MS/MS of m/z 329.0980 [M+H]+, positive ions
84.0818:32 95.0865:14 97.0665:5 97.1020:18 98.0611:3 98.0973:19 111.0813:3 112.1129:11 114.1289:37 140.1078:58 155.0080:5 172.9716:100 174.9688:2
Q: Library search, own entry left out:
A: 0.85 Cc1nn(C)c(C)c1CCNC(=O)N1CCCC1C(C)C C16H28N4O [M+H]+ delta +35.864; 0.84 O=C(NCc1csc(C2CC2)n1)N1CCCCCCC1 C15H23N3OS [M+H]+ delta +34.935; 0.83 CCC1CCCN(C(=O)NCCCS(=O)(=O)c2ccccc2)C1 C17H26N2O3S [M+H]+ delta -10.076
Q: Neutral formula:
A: C13H21BrN4O
Q: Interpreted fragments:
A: 172.9716 C5H6BrN2+, 140.1078 C8H14NO+, 114.1289 C7H16N+, 98.0973 C6H12N+, 84.0818 C5H10N+
Q: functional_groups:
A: urea, pyrazole, aryl bromide
Q: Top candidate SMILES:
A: CC1CCCN(C(=O)NCc2nn(C)cc2Br)CC1
Q: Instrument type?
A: Bruker timsTOF Pro 2
Q: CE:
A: 40 eV
Q: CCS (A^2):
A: 169.8
